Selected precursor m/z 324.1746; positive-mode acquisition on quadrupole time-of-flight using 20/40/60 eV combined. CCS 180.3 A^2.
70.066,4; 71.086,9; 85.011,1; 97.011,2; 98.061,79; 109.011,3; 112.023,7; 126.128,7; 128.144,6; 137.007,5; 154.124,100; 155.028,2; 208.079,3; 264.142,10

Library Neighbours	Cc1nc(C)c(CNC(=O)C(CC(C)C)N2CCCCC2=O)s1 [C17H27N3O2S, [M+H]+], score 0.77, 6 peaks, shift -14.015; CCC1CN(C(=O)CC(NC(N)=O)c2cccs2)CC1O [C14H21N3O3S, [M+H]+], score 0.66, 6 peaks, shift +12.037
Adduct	[M+H]+
Formula	C16H25N3O2S
Fragments	264.142 C15H22NOS+; 154.124 C9H16NO+; 137.007 C7H5OS+; 128.144 C8H18N+; 126.128 C8H16N+; 112.023 C5H6NS+; 98.061 C5H8NO+; 71.086 C5H11+
Smiles	CC(C)CCN(C(=O)CC(NC(N)=O)c1cccs1)C1CC1
Name	3-(carbamoylamino)-N-cyclopropyl-N-(3-methylbutyl)-3-(thiophen-2-yl)propanamide
